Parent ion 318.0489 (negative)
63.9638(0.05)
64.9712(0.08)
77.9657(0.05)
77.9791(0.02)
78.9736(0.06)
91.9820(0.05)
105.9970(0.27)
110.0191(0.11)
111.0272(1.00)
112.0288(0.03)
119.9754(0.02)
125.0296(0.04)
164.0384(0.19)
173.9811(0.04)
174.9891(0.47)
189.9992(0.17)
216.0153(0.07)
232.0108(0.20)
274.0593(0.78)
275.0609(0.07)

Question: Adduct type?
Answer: [M-H]-
Question: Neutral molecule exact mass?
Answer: 319.0548
Question: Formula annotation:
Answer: C12H17NO5S2
Question: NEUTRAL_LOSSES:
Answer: CO2 (carbon dioxide) to 274.0593
Question: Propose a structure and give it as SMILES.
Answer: C(=O)(O)CC1COCCN1S(=O)(=O)c1sc(C)cc1C
Question: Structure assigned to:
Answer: 2-{4-[(3,5-dimethylthiophen-2-yl)sulfonyl]morpholin-3-yl}acetic acid
Question: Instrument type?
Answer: Bruker timsTOF Pro 2
Question: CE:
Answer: 40 eV
Question: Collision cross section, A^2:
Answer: 168.8
